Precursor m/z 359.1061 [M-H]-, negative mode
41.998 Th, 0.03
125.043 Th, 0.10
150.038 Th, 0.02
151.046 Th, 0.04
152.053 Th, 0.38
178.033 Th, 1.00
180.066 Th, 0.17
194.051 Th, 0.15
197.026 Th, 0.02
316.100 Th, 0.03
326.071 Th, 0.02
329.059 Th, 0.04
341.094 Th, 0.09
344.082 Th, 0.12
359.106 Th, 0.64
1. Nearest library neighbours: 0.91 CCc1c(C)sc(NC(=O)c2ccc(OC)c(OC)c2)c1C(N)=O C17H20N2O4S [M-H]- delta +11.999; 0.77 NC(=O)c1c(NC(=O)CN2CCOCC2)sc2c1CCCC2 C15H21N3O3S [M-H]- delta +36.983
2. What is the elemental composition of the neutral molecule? C18H20N2O4S
3. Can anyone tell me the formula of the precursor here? C18H19N2O4S-
4. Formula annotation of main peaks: 344.082 C17H16N2O4S-; 341.094 C18H17N2O3S-; 329.059 C16H13N2O4S-; 180.066 C9H10NO3-; 178.033 C9H8NOS-; 152.053 C8H10NS-; 151.046 C8H9NS-; 41.998 CNO-
5. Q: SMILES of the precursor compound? COc1ccc(C(=O)Nc2sc3c(c2C(N)=O)CCCC3)cc1OC
6. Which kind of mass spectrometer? Orbitrap ID-X
7. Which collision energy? 30% (normalized)
